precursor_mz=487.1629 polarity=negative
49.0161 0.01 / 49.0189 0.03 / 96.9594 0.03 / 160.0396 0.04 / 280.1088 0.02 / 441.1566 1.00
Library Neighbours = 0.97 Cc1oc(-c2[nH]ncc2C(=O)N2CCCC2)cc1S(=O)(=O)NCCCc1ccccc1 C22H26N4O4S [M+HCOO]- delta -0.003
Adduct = [M+HCOO]-
Formula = C25H22N4O4
Neutral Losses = CH2O2 (formic acid from the adduct) to 441.1566
Smiles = COc1ccc(-n2c(C)nc3ccc(NC(=O)CNC(=O)c4ccccc4)cc3c2=O)cc1
Instrument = Orbitrap ID-X
Collision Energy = NCE 15
